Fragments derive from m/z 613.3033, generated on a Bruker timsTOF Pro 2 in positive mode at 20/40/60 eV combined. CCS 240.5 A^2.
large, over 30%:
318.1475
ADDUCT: [2M+Na]+
NEUTRAL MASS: 295.1572
FORMULA: C19H21NO2
PRECURSOR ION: C38H42N2NaO4+
FRAGMENTS: 318.1475 C19H21NNaO2+
